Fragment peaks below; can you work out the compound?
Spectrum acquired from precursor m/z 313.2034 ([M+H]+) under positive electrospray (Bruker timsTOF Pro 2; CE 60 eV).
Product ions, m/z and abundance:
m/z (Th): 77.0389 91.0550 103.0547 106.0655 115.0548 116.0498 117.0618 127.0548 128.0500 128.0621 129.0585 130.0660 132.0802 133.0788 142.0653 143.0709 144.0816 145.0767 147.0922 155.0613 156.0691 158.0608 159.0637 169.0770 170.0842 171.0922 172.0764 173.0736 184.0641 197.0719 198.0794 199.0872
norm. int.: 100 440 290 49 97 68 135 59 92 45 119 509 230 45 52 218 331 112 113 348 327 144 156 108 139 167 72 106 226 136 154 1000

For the [M+H]+ case the neutral comes to 313.2034 - 1.0073 = 312.1961 Da.
Against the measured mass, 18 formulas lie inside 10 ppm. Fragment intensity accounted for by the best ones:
C18H24N4O +3.6 ppm, 86%
C8H22F2N10O +4.8 ppm, 54%
C10H28N6O3S +5.6 ppm, 38%
C11H21FN10 +8.5 ppm, 60%
Evidence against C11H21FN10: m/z 184.0641 is matched only by C11H8N2O+ from C18H24N4O.
Record: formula C18H24N4O; mass accuracy +3.6 ppm; RDBE 9; chosen by fragment support.
Fragment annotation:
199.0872 C12H11N2O+, loss of C6H14N2
198.0794 C12H10N2O+, loss of C6H15N2
197.0719 C12H9N2O+, loss of C6H16N2
184.0641 C11H8N2O+, loss of C7H17N2
171.0922 C11H11N2+, loss of C7H14N2O
170.0842 C11H10N2+, loss of C7H15N2O
156.0691 C10H8N2+, loss of C8H17N2O
155.0613 C10H7N2+, loss of C8H18N2O
91.0550 C7H7+, loss of C11H18N4O
The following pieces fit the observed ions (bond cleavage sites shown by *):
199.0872 *C(=O)c1cnn(-c2ccccc2C)c1C
198.0794 *C(=O)c1cnn(-c2ccccc2C)c1C
197.0719 *C(=O)c1cnn(-c2ccccc2C)c1C
171.0922 *c1cnn(-c2ccccc2C)c1C
Formula C18H24N4O - structure Cc1ccccc1-n1ncc(C(=O)N(C)C2CCNCC2)c1C.
Remember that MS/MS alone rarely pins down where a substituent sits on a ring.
